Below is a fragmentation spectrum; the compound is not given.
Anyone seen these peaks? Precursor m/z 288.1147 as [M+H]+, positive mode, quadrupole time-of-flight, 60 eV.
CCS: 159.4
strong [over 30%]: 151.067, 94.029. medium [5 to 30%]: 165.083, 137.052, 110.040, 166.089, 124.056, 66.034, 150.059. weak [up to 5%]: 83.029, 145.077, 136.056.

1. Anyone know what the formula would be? C15H14FN3O2
2. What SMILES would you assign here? N1(C(=O)c2ncccc2O)CCN(C)c2cc(F)ccc21
